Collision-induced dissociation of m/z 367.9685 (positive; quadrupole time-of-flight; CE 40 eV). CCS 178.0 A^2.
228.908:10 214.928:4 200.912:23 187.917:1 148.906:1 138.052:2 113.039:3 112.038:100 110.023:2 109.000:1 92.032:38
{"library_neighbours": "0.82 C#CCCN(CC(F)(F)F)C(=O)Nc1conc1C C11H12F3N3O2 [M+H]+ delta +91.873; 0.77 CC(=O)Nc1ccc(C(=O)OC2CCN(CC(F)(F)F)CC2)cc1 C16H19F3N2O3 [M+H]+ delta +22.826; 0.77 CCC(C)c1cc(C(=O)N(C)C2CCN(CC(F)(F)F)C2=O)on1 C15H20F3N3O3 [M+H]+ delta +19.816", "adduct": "[M+H]+", "neutral_mass": "366.9602", "formula": "C11H9BrF3N3OS", "groups": "tertiary amine, thiophene, trifluoromethyl, aryl bromide", "smiles": "FC(F)(F)CN1CC(c2nc(-c3cc(Br)cs3)no2)C1", "name": "3-(4-bromothiophen-2-yl)-5-[1-(2,2,2-trifluoroethyl)azetidin-3-yl]-1,2,4-oxadiazole"}
